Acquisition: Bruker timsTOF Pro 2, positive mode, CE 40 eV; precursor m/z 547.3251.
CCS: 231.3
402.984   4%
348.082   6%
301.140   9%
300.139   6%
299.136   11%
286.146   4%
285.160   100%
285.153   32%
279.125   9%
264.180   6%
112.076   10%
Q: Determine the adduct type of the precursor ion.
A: [2M+Na]+
Q: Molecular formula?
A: C15H22N2O2
Q: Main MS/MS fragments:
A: 112.076 C6H10NO+
Q: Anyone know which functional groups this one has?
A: amide, secondary amine, benzene ring, piperidine
Q: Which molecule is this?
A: N-[(2-ethoxyphenyl)methyl]piperidine-4-carboxamide
Q: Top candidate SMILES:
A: CCOc1ccccc1CNC(=O)C1CCNCC1
